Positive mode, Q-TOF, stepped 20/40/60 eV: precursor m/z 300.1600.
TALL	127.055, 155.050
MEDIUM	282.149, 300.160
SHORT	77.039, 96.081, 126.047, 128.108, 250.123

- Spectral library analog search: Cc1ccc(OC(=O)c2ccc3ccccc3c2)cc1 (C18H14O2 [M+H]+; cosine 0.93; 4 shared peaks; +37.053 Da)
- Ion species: [M+H]+
- Possible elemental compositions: C18H21NO3 (+1.9 ppm), C9H26N5O2PS (-5.9 ppm), C11H18FN7O2 (+7.1 ppm); 25 CHNOPSFCl formulas within 10 ppm
- Give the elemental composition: C18H21NO3
- Key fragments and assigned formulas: 282.149 C18H20NO2+, 250.123 C17H16NO+, 155.050 C11H7O+, 128.108 C7H14NO+, 127.055 C10H7+
- Characteristic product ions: 77.039 = phenyl
- Which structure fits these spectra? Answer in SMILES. COCC1(O)CCN(C(=O)c2ccc3ccccc3c2)CC1
